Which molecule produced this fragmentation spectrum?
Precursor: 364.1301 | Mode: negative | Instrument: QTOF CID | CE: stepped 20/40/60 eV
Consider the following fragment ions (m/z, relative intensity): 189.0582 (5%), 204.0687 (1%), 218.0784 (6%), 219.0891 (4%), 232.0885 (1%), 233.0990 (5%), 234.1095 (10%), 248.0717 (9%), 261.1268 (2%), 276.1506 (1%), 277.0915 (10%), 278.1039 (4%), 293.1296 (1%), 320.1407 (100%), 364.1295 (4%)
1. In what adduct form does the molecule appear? [M-H]-
2. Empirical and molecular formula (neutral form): C20H19N3O4
3. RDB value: 13
4. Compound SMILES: c1cc(C=Cc2cc(C(=O)O)c3cnn(C(C)C)c3n2)ccc1C(=O)OC
